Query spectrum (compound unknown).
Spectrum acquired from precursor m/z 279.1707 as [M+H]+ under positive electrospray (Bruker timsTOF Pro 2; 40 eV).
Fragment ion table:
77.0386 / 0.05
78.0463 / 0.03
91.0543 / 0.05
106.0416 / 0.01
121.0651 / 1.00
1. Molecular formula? C15H22N2O3
2. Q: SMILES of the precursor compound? O=C(N)C1(COC)CCCN1Cc1ccc(OC)cc1
